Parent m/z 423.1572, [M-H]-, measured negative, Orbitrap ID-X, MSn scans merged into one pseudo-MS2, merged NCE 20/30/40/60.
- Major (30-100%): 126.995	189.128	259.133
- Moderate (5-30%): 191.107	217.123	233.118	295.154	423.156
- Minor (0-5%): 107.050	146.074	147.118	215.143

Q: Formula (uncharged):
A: C22H29ClO6
Q: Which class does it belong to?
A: Eicosanoids
Q: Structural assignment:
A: O=C(O)CCCC=CCC1C(O)CC(O)C1C=CC(O)COc1cccc(Cl)c1
Q: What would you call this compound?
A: cloprostenol
